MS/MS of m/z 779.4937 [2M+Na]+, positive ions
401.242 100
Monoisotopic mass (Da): 378.2519. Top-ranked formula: C21H34N2O4. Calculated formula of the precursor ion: C42H68N4NaO8+. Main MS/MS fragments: 401.242 C21H34N2NaO4+. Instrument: Bruker timsTOF Pro 2. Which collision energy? 40 eV. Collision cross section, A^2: 278.6.
